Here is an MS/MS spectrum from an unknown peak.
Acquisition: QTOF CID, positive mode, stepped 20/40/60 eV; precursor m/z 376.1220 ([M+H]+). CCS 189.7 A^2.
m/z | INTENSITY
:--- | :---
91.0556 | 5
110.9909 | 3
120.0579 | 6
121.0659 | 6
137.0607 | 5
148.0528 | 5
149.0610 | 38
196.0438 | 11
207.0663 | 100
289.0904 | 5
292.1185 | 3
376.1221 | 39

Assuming [M+H]+, what neutral mass results? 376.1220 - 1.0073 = 375.1147 Da.
Formula: C19H21NO5S, +1.8 ppm, RDBE 10 (one of 103 candidates at 10 ppm).
Identify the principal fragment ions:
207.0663 C11H11O4+, loss of C8H11NOS
196.0438 C9H10NO2S+, loss of C10H12O3
149.0610 C9H9O2+, loss of C10H13NO3S
148.0528 C9H8O2+, loss of C10H14NO3S
137.0607 C8H9O2+, loss of C11H13NO3S
121.0659 C8H9O+, loss of C11H13NO4S
120.0579 C8H8O+, loss of C11H14NO4S
110.9909 C5H3OS+, loss of C14H19NO4
91.0556 C7H7+, loss of C12H15NO5S
Assigned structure c1cc(C2CN(C(=O)c3cc(C)c(OCC(=O)O)c(C)c3)CCO2)cs1; molecular formula C19H21NO5S.
